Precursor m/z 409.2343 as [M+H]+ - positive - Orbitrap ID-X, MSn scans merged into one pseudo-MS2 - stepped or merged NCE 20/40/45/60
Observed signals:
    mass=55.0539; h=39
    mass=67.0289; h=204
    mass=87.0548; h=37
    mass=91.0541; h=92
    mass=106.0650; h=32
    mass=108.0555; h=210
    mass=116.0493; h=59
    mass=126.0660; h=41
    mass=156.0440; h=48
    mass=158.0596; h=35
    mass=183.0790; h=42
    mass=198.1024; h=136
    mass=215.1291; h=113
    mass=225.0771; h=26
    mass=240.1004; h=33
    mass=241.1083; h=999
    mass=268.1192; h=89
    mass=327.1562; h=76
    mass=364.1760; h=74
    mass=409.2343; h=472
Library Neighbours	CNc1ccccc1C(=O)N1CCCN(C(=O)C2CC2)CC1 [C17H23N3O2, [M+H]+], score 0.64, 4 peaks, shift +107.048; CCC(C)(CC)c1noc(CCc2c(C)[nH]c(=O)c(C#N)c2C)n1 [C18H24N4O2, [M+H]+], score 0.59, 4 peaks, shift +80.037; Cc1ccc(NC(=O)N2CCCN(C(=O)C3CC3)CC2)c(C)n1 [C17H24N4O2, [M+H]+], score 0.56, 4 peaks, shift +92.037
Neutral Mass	408.2274
Formula	C22H28N6O2
Rdbe	12
Smiles	Cc1cc2nn(CC(=O)N(C)C3CCCCC3)c(=O)n2c(Nc2ccccc2C)n1
